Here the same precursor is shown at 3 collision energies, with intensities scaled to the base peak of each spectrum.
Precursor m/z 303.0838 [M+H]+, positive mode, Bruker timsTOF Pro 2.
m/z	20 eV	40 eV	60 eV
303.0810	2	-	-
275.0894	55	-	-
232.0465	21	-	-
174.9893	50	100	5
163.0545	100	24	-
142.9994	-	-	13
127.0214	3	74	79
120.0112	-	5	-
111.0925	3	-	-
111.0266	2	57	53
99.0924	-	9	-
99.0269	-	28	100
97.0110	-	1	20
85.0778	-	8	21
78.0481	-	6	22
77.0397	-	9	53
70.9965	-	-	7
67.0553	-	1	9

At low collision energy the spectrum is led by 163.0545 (C5H11N2O2S+); at high energy, 99.0269 (C5H7S+) takes over.
1. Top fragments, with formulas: 275.0894 C11H19N2O2S2+; 232.0465 C9H14NO2S2+; 174.9893 C6H7O2S2+; 163.0545 C5H11N2O2S+; 111.0266 C6H7S+; 99.0269 C5H7S+; 97.0110 C5H5S+; 85.0778 C4H9N2+
2. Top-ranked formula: C12H18N2O3S2
3. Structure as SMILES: Cc1cc(C)c(S(=O)(=O)N2CCCNC(=O)C2C)s1
